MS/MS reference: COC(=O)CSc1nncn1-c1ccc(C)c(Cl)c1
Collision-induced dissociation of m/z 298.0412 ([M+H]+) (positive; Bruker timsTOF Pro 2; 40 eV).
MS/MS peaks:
238.0211 : 100 "C10H9ClN3S+" | 224.0045 : 54 "C9H7ClN3S+" | 203.0520 : 83 | 202.0442 : 42 "C10H8N3S+" | 183.9988 : 78 |
180.0454 : 46 | 179.0368 : 36
Collision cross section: 163.6
